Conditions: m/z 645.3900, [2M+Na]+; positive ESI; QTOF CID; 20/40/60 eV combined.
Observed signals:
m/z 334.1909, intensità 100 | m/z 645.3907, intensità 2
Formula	C19H25N3O
